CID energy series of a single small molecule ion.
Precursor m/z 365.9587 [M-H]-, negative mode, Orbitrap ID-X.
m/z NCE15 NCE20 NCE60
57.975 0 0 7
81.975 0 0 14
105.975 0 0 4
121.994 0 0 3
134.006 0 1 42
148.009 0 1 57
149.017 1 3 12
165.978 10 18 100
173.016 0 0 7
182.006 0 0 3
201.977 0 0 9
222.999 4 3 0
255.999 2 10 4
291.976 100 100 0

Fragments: 165.978 C7H4NS2-; 134.006 C7H4NS-
Formula: C14H10ClN3OS3
Smiles: O=C(CSc1nc2ccccc2s1)NN=Cc1ccc(Cl)s1
Name: 2-(1,3-benzothiazol-2-ylsulfanyl)-N'-[(E)-(5-chlorothiophen-2-yl)methylidene]acetohydrazide
